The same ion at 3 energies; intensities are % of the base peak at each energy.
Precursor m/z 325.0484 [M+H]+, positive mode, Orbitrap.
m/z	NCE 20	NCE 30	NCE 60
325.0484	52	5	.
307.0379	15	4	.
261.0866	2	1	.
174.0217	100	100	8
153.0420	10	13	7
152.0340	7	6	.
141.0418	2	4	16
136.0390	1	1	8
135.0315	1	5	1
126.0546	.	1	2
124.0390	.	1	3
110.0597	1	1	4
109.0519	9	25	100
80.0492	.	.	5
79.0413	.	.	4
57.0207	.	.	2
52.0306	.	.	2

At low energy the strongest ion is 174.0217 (C6H8NO3S+), but at high energy 109.0519 (C6H7NO+) outgrows it.
Provide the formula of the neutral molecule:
C13H12N2O6S
Write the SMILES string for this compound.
COc1cncc(S(=O)(=O)Nc2ccc(C(=O)O)cc2O)c1
